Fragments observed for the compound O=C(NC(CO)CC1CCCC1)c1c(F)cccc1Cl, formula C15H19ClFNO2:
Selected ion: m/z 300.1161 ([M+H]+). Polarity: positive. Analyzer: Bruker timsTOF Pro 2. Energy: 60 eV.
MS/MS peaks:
peaks = [(74.0153, 6), (93.0139, 4), (108.9841, 29), (128.9906, 100), (156.9857, 88)]
